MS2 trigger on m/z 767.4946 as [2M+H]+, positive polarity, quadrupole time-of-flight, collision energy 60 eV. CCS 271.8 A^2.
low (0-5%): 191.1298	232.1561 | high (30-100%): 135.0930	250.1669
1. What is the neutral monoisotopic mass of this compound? 383.2434
2. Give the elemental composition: C20H29N7O
3. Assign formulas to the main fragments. 250.1669 C12H20N5O+, 135.0930 C8H11N2+
4. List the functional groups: amide; secondary amine; pyrrolidine; pyrazole; pyrimidine
5. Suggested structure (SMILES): CNC(=O)c1nc(C)c(C)c(N2CCC(NC3CCCc4c3cnn4C)C2)n1
